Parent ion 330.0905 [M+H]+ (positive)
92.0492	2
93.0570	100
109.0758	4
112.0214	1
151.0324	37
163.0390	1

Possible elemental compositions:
C14H17F2N3S2 (+0.1 ppm), C16H15N3O3S (-0.6 ppm), C19H11F4N (+1.4 ppm), C10H17ClF5NO3 (+4.6 ppm); 37 CHNOPSFCl formulas within 5 ppm
Assigned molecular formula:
C16H15N3O3S
What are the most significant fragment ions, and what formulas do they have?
151.0324 C7H7N2S+; 109.0758 C6H9N2+; 93.0570 C6H7N+
Structure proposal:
COC(=O)c1cccc(C(=O)NC(=S)NCc2cccnc2)c1
Instrument:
Orbitrap ID-X
Which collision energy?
NCE 60%
